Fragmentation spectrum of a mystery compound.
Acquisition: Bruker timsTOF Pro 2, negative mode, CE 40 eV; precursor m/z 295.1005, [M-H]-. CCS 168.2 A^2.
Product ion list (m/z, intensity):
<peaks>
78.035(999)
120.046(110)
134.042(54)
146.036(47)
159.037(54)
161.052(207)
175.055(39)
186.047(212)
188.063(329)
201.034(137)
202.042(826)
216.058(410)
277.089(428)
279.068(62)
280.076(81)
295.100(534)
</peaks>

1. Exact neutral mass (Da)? 296.1073
2. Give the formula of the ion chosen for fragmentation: C16H12FN4O-
3. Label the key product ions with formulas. 280.076 C15H9FN4O-, 277.089 C16H10FN4-, 216.058 C11H7FN3O-, 202.042 C10H5FN3O-, 188.063 C10H7FN3-, 186.047 C10H5FN3-, 161.052 C9H6FN2-, 78.035 C5H4N-
4. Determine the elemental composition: C16H13FN4O
5. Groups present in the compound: amide, benzene ring, pyridine, imidazole, aryl fluoride
6. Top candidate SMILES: Cn1cnc(-c2ccc(F)cc2)c1NC(=O)c1cccnc1
